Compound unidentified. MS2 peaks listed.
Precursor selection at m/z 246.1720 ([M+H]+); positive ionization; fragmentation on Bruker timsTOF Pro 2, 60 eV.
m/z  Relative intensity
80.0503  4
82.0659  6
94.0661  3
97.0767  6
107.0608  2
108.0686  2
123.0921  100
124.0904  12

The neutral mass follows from [M+H]+ as 246.1720 - 1.0073 = 245.1647 Da.
Mass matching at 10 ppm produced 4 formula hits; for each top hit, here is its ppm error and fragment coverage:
C10H20FN5O -1.9 ppm, 89%
C13H19N5 +2.8 ppm, 91%
C12H24ClN3 -4.7 ppm, 8%
C12H23NO4 +8.2 ppm, 4%
Fragment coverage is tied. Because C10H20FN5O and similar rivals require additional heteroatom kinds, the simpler C13H19N5 is chosen (+2.8 ppm; RDBE 7).
How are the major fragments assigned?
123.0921 C7H11N2+, loss of C6H9N3
97.0767 C5H9N2+, loss of C8H11N3
80.0503 C5H6N+, loss of C8H14N4
Rough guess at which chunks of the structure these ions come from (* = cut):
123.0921 *Cc1c(C)nn(C)c1C
Structure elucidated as Cc1cnc(C)c(NCc2c(C)nn(C)c2C)n1; its formula is C13H19N5.
